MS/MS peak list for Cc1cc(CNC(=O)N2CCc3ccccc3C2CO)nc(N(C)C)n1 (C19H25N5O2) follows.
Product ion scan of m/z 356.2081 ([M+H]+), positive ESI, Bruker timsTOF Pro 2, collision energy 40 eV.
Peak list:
117.071 5 C9H9+
119.087 16 C9H11+
129.071 9 C10H9+
146.097 7 C10H12N+
147.081 3 C10H11O+
150.103 51 C8H12N3+
164.108 3 C10H14NO+
167.130 7 C8H15N4+
190.087 6 C11H12NO2+
193.109 100 C9H13N4O+
Ion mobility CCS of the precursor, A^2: 189.7
